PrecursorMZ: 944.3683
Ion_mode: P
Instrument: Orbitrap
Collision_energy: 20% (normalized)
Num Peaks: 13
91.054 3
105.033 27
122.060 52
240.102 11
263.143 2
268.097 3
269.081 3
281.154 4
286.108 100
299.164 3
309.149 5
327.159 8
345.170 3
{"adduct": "[M+H]+", "neutral_mass": "943.3626", "precursor_ion": "C50H58NO17+", "diagnostic_ions": "105.033 = benzoyl, 91.054 = benzyl/tropylium", "formula": "C50H57NO17", "groups": "ester, amide, ketone, alcohol, glycoside, benzene ring", "smiles": "CC(=O)OC12COC1CC(OC1OCC(O)C(O)C1O)C1(C)C(=O)C(O)C3=C(C)C(OC(=O)C(O)C(NC(=O)c4ccccc4)c4ccccc4)CC(O)(C(OC(=O)c4ccccc4)C21)C3(C)C", "name": "10-Deacetyl-7-xylosyl Paclitaxel"}
